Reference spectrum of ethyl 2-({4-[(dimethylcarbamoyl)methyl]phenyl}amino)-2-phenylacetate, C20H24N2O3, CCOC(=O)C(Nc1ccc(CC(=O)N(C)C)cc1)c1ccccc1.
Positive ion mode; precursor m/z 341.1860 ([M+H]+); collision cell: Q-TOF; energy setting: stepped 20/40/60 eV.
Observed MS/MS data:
79.054:43.6 = C6H7+
91.054:29.3 = C7H7+
106.065:80.2 = C7H8N+
107.049:38.1 = C7H7O+
180.082:45.8 = C13H10N+
194.097:26.8 = C14H12N+
267.150:100.0 = C17H19N2O+
268.145:35.0
